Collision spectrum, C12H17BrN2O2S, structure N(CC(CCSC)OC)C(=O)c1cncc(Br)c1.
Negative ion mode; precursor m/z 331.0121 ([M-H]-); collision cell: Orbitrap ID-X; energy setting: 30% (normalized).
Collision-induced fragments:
strong (>30%): 46.9955 [CH3S-] 78.9182 [Br-] 155.9445 [C5H3BrN-]
medium (5-30%): 250.9814 [C10H8BrN2O-] 283.0077 [C11H12BrN2O2-] 331.0110 [C12H16BrN2O2S-]
weak (<5%): 198.9501 [C6H4BrN2O-] 298.9847 [C11H12BrN2OS-]
